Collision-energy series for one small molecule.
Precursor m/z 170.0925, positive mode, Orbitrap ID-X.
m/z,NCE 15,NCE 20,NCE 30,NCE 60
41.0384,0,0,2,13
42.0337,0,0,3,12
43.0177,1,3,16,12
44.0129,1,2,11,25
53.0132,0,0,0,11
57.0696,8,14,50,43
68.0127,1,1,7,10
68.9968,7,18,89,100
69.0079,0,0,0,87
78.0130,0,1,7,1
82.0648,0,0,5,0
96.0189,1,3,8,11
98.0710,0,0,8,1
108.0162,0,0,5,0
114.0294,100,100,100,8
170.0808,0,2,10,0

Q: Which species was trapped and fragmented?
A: [M+H]+
Q: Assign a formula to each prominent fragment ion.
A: 114.0294 C3H4N3O2+; 96.0189 C3H2N3O+; 57.0696 C4H9+; 53.0132 C2HN2+; 41.0384 C3H5+
Q: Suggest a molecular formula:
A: C7H11N3O2
Q: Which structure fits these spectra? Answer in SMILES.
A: CC(C)(C)n1cc(C(=O)O)nn1
